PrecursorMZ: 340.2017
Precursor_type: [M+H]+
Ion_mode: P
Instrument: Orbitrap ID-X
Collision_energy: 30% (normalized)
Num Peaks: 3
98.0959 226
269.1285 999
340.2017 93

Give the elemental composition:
C20H25N3O2
Annotate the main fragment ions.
269.1285 C16H17N2O2+, 98.0959 C6H12N+
Report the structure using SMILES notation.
CCc1ccc(NC(=O)c2ccc(=O)n(CCN3CCCC3)c2)cc1
Common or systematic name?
N-(4-ETHYLPHENYL)-6-OXO-1-[2-(PYRROLIDIN-1-YL)ETHYL]-1,6-DIHYDROPYRIDINE-3-CARBOXAMIDE
